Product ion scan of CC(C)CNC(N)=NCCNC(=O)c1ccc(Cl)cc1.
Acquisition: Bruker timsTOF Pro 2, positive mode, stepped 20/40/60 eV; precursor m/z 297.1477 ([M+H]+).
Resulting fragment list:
large [> 30 %]: 111.000; 138.996; 182.038; 297.148
medium [5–30 %]: 116.119; 199.064; 280.122
small [≤ 5 %]: 75.024; 224.059
